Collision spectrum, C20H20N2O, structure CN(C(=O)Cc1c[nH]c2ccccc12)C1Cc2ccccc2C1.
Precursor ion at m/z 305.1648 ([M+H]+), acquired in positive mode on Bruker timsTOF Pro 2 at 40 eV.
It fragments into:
* 91.0545 -> I=6 [C7H7+]
* 115.0546 -> I=16 [C9H7+]
* 117.0704 -> I=86 [C9H9+]
* 130.0656 -> I=100 [C9H8N+]
* 148.1127 -> I=8 [C10H14N+]
* 158.0606 -> I=2 [C10H8NO+]
CCS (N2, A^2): 178.0
